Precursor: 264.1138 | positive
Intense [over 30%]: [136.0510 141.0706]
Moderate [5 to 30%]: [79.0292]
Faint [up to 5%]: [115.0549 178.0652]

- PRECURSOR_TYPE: [M+H]+
- Top-ranked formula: C16H13N3O
- Fragment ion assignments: 141.0706 C11H9+; 136.0510 C6H6N3O+; 79.0292 C4H3N2+
- SMILES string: CNc1oc(Cc2cccc3ccccc23)nc1C#N
- Instrument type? Bruker timsTOF Pro 2
- Energy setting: 40 eV
